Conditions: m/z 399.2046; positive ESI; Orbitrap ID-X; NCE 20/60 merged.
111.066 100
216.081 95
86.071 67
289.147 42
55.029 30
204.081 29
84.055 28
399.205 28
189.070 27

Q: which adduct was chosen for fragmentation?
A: [M+H]+
Q: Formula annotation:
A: C22H22N8
Q: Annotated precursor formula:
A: C22H23N8+
Q: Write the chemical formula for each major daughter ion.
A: 216.081 C16H10N+, 111.066 C4H7N4+, 86.071 C3H8N3+
Q: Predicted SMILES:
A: C(=NNC1=NCCN1)c1c2ccccc2c(C=NNC2=NCCN2)c2ccccc12
Q: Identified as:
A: Bisantrene
